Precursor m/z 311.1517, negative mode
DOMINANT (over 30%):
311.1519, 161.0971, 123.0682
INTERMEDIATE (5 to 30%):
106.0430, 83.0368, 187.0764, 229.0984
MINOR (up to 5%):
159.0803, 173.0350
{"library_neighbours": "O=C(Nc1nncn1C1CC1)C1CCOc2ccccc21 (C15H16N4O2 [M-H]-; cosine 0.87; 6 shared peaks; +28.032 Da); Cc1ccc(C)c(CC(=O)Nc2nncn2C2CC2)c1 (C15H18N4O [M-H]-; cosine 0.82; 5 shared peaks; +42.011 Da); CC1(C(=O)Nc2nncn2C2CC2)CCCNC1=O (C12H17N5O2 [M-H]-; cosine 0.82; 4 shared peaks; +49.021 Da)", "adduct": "[M-H]-", "neutral_mass": "312.1586", "candidate_formulas": "C17H20N4O2 (+1.1 ppm), C17H28OS2 (+2.6 ppm), C13H28O6S (-5.4 ppm); 31 CHNOPSFCl formulas within 10 ppm", "formula": "C17H20N4O2", "precursor_ion": "C17H19N4O2-", "groups": "amide; benzene ring", "smiles": "CC1(C)CC(C(=O)Nc2nncn2C2CC2)c2ccccc2O1", "instrument": "Bruker timsTOF Pro 2", "collision_energy": "stepped 20/40/60 eV", "ccs": "178.3"}
